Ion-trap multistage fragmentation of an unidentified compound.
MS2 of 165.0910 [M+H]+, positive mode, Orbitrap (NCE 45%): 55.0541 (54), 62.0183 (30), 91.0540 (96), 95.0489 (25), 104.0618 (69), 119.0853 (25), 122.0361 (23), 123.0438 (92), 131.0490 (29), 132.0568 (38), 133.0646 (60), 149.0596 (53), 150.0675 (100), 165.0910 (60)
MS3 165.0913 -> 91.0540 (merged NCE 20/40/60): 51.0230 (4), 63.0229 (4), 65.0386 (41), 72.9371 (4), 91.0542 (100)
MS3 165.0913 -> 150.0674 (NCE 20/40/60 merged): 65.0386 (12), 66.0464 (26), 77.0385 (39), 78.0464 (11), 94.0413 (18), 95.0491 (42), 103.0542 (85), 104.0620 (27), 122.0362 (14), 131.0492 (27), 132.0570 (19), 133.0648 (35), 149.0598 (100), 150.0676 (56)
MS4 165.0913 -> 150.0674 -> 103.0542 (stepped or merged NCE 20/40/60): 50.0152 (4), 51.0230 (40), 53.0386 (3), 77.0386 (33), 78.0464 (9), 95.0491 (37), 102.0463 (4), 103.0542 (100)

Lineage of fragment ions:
C10H13O2+ -(C3H6O2)-> C7H7+
C10H13O2+ -(CH3)-> C9H10O2+ -(CH3O2)-> C8H7+
Q: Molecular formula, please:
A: C10H12O2
Q: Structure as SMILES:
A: CC(C)c1cccc(O)c(=O)c1
Q: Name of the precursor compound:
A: hinokitiol
